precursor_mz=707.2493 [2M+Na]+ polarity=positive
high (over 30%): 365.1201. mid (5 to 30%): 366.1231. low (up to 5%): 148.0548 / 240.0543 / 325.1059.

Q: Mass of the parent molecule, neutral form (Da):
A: 342.1304
Q: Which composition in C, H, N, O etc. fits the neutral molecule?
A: C15H17F3N4O2
Q: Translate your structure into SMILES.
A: O=C(Nc1cc(C)n(-c2cccc(F)c2)n1)N(CCO)CC(F)F
Q: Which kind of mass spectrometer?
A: Bruker timsTOF Pro 2
Q: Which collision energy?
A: 40 eV
Q: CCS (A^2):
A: 244.5
